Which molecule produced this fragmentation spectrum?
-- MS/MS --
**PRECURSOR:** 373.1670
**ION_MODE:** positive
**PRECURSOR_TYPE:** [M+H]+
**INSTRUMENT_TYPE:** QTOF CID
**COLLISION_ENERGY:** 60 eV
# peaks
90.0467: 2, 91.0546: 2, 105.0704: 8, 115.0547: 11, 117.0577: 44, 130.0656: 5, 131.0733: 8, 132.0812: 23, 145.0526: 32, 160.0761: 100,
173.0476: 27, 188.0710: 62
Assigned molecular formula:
C22H20N4O2
Give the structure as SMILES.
CC1(C)C(=O)Nc2ccc(C(=O)NCc3ncc(-c4ccccc4)cn3)cc21
Give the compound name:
3,3-dimethyl-2-oxo-N-[(5-phenylpyrimidin-2-yl)methyl]-2,3-dihydro-1H-indole-5-carboxamide
